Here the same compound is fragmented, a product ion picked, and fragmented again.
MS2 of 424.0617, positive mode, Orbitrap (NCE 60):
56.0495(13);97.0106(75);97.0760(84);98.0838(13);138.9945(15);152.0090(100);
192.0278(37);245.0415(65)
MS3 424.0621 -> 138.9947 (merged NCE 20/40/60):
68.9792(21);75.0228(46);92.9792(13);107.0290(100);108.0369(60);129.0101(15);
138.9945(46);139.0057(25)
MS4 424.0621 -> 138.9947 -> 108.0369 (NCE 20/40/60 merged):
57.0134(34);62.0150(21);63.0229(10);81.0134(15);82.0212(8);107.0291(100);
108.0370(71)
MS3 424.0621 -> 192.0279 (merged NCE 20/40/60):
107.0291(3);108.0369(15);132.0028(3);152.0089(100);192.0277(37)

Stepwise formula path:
C18H19FN3O2S3+ -(C8H12N2O2S2)-> C10H7FNS+
- Which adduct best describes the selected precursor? [M+H]+
- Formula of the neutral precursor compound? C18H18FN3O2S3
- Proposed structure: O=S(=O)(c1cccs1)N1CCN(Cc2nc(-c3ccc(F)cc3)cs2)CC1
